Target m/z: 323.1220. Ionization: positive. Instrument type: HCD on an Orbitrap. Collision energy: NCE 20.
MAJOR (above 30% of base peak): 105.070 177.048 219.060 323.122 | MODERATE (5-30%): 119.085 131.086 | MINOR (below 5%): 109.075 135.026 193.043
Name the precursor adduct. [M+H]+
Which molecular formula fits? C19H18N2OS
From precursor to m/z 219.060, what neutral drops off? C8H8
Compound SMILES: CC(CC=NNC(=O)c1csc2ccccc12)c1ccccc1
